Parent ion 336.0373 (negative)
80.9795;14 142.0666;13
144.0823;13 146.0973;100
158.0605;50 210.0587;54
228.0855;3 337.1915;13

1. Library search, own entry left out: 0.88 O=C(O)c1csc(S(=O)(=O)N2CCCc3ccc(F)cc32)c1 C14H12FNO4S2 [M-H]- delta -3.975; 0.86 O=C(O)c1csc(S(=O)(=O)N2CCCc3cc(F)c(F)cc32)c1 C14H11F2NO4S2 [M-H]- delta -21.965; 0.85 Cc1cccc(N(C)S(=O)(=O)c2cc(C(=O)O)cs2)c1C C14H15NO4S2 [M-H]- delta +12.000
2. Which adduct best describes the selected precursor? [M-H]-
3. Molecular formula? C15H15NO4S2
4. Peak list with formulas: 210.0587 C10H12NO2S-; 146.0973 C10H12N-; 144.0823 C10H10N-; 80.9795 C4HS-
5. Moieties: carboxylic acid, aniline nitrogen, sulfonamide, benzene ring, thiophene
6. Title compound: 5-[(6-methyl-1,2,3,4-tetrahydroquinolin-1-yl)sulfonyl]thiophene-3-carboxylic acid
7. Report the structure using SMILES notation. Cc1ccc2c(c1)CCCN2S(=O)(=O)c1cc(C(=O)O)cs1
8. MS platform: Bruker timsTOF Pro 2
9. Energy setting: 20/40/60 eV combined
10. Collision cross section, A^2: 185.1
